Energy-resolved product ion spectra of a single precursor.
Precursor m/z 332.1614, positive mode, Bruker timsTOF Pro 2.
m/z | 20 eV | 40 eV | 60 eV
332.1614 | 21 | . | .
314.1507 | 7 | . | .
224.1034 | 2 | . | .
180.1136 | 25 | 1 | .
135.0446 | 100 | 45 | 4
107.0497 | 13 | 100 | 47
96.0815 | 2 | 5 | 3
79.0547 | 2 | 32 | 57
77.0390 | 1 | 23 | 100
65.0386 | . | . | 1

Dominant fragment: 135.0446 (C8H7O2+) at low energy, 77.0390 (C6H5+) at high energy.
{"adduct": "[M+H]+", "fragments": "180.1136 C9H14N3O+, 135.0446 C8H7O2+, 107.0497 C7H7O+, 79.0547 C6H7+, 77.0390 C6H5+", "formula": "C17H21N3O4", "smiles": "Cc1noc(CC2(O)CCCN(C(=O)c3ccoc3C3CC3)C2)n1"}
